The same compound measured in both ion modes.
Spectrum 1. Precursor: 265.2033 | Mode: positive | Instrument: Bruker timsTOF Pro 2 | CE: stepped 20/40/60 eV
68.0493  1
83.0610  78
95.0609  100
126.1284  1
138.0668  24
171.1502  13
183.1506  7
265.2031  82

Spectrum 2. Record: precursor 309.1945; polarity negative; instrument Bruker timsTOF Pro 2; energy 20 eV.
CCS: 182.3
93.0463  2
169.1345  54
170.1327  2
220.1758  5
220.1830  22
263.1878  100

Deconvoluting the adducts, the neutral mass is 264.1960 from 265.2033 as [M+H]+, 264.1963 from 309.1945 as [M+HCOO]-.
{"formula": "C14H24N4O", "fragments": "from the [M+HCOO]- precursor, 263.1878 C14H23N4O-; 169.1345 C9H17N2O-", "smiles": "Cc1n[nH]cc1CNC(=O)NCC1CCC(C)CC1"}
